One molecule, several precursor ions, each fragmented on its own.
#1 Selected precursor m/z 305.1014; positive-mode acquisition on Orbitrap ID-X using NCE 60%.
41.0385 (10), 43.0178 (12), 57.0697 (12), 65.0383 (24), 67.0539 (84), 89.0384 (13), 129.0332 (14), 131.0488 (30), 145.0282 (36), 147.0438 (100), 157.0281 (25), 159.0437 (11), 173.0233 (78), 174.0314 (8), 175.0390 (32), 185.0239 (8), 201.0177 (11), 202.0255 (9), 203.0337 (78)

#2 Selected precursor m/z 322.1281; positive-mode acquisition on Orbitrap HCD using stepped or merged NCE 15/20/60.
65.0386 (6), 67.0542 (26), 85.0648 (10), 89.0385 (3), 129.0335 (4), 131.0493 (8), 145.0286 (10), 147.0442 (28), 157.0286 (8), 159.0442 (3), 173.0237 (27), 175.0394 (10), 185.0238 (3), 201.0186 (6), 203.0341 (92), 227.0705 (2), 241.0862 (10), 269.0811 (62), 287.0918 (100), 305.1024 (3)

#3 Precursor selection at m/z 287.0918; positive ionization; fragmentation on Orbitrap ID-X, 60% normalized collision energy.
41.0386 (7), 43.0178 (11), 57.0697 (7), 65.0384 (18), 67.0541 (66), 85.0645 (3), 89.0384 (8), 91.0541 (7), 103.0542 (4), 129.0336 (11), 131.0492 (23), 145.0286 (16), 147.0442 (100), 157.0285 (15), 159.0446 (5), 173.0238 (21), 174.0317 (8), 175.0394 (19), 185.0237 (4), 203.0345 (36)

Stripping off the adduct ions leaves 304.0941 from 305.1014 as [M+H]+, 304.0943 from 322.1281 as [M+NH4]+, 304.0951 from 287.0918 as [M+H-H2O]+.
Chemical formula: C16H16O6. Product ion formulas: from the [M+H-H2O]+ precursor, 203.0345 C11H7O4+; 175.0394 C10H7O3+; 173.0238 C10H5O3+; 67.0541 C5H7+; 65.0384 C5H5+. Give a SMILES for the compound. CC(C)(O)C(O)COc1c2occc2cc2ccc(=O)oc12. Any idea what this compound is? Heraclenol. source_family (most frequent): Rutaceae.
